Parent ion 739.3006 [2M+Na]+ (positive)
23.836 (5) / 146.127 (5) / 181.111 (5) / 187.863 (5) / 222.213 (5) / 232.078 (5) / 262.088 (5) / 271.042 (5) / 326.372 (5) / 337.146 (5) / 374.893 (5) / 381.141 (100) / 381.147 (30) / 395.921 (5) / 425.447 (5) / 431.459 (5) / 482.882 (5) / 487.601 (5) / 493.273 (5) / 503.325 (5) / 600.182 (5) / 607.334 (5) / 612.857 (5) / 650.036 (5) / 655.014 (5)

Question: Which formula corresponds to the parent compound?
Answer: C16H26N2O5S
Question: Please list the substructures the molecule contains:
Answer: carboxylic acid, tertiary amine, sulfonamide, piperidine, furan
Question: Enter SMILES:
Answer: CCCCN1CCC(NS(=O)(=O)c2c(C)oc(C)c2C(=O)O)CC1
Question: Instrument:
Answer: Bruker timsTOF Pro 2
Question: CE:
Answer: 20/40/60 eV combined
Question: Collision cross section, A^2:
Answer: 259.4
